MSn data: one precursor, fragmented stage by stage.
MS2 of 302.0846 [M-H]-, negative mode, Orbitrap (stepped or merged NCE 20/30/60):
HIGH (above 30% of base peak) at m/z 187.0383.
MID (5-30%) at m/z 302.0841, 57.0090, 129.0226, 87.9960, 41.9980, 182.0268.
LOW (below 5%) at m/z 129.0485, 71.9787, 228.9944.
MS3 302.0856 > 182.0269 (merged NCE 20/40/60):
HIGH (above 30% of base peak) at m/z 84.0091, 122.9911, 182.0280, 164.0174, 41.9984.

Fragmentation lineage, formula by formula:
C16H16NO3S- -(C8H8O)-> C8H8NO2S-
formula: C16H17NO3S
smiles: C(=O)(Cc1ccsc1)NCC(O)c1ccc2c(c1)CCO2
